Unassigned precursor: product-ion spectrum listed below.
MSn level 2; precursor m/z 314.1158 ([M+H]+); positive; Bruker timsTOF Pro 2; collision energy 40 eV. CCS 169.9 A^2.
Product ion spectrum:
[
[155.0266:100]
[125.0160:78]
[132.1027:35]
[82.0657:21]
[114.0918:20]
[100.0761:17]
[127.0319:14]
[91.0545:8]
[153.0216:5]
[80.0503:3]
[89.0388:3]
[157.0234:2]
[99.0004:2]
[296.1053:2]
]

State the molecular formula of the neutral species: C15H20ClNO4. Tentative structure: COc1ccc(Cl)cc1CC(=O)N1CC(OC)CC1CO.
